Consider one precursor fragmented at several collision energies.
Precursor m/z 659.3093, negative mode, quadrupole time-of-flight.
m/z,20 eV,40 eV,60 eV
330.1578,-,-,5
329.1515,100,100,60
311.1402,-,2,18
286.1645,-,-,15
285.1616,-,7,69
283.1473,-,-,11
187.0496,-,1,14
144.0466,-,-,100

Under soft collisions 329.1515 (C18H21N2O4-) leads; under hard collisions 144.0466 (C9H6NO-) leads.
Adduct	[2M-H]-
Fragments	329.1515 C18H21N2O4-, 311.1402 C18H19N2O3-, 285.1616 C17H21N2O2-, 187.0496 C10H7N2O2-, 144.0466 C9H6NO-
Formula	C18H22N2O4
Smiles	c1(C(=O)NCC(CC(=O)O)CC(C)C)cccc(-c2cnco2)c1
